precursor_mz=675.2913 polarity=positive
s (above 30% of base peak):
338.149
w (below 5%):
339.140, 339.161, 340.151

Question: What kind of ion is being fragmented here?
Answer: [2M+H]+
Question: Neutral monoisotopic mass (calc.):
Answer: 337.1426
Question: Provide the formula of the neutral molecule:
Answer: C19H19N3O3
Question: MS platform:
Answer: Bruker timsTOF Pro 2
Question: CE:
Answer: 20 eV
Question: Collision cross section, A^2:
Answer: 237.1
